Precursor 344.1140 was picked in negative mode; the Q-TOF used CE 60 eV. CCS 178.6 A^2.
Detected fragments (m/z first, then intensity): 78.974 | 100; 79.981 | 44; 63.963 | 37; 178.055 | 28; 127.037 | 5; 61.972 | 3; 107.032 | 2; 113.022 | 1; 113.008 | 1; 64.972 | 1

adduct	[M-H]-
formula	C16H21F2NO3S
smiles	O=S(=O)(CC1CCCCO1)NC1CCCc2c(F)cc(F)cc21
name	N-[(1S)-5,7-difluoro-1,2,3,4-tetrahydronaphthalen-1-yl]-1-(oxan-2-yl)methanesulfonamide
